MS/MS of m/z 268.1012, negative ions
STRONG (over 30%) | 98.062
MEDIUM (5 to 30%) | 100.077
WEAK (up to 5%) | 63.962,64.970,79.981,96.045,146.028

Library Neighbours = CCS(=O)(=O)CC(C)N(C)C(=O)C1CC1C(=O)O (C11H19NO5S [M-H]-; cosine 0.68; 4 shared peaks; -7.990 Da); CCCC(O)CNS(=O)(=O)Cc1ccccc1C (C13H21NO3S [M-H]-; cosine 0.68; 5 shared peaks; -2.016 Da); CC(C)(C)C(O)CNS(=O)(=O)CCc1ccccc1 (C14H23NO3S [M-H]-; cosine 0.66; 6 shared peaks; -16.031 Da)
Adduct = [M-H]-
Formula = C13H19NO3S
Fragments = 146.028 C5H8NO2S-, 100.077 C5H10NO-, 98.062 C5H8NO-, 64.970 HO2S-
Smiles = O=S(=O)(CCc1ccccc1)NC1CCCC1O
Instrument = Bruker timsTOF Pro 2
Collision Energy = 40 eV
Ccs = 164.4
